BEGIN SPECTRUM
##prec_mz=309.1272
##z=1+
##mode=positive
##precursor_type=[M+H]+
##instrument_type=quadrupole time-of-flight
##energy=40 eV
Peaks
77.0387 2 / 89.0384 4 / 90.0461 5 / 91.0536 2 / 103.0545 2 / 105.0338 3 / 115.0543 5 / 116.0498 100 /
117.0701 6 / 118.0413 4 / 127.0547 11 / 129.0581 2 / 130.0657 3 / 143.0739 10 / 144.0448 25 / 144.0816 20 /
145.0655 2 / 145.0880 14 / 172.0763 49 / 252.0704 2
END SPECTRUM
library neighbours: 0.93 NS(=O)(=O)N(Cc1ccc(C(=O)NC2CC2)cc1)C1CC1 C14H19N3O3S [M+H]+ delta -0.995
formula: C15H20N2O3S
fragments: 172.0763 C11H10NO+; 144.0816 C10H10N+; 144.0448 C9H6NO+; 127.0547 C10H7+; 116.0498 C8H6N+
diagnostic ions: 105.0338 = benzoyl
smiles: C1CC1N(Cc1ccc(C(=O)NC2CC2)cc1)S(C)(=O)=O
